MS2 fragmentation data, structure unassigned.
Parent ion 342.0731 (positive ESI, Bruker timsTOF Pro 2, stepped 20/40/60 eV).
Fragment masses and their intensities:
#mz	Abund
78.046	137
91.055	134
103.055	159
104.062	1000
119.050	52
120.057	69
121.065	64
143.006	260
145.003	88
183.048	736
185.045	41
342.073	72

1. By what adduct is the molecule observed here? [M+H]+
2. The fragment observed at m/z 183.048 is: C9H11O2S+
3. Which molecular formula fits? C16H17ClFNO2S
4. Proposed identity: [(4-chloro-3-fluorophenyl)methyl](2-methanesulfonyl-1-phenylethyl)amine
5. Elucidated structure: CS(=O)(=O)CC(NCc1ccc(Cl)c(F)c1)c1ccccc1
